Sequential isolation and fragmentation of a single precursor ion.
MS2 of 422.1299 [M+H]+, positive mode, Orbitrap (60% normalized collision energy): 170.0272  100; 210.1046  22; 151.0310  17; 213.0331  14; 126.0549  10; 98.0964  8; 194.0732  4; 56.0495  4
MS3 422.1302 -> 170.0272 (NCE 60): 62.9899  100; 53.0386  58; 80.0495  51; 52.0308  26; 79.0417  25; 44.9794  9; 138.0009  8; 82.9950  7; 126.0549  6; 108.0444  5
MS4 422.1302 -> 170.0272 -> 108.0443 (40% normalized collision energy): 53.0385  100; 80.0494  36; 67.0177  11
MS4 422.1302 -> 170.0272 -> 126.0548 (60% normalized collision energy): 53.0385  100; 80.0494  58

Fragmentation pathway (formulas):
C20H25ClN3O3S+ -(C13H17ClN2O)-> C7H8NO2S+ -(CH2OS)-> C6H6NO+
C20H25ClN3O3S+ -(C13H17ClN2O)-> C7H8NO2S+ -(CS)-> C6H8NO2+
formula: C20H24ClN3O3S
smiles: CC1(c2ccc(Cl)cc2)CCN(C(=O)NCc2ncccc2S(C)(=O)=O)CC1
name: 4-(4-chlorophenyl)-N-[(3-methanesulfonylpyridin-2-yl)methyl]-4-methylpiperidine-1-carboxamide
